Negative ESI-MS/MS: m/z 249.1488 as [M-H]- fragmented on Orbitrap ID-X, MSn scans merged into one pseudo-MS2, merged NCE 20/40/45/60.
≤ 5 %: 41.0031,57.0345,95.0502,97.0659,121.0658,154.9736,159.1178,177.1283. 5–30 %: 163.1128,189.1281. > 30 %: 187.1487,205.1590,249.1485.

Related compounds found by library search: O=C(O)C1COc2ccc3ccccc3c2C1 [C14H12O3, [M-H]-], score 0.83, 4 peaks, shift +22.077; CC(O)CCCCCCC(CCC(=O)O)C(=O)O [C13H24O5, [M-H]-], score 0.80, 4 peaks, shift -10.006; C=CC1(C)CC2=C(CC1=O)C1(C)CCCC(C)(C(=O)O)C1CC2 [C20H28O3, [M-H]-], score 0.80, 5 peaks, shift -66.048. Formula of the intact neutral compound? C15H22O3. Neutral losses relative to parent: CO2 (carbon dioxide) to 205.1590. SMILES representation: CC1CCC2C(C(=O)O)=CC3(O)CC(C)(C)CC123.
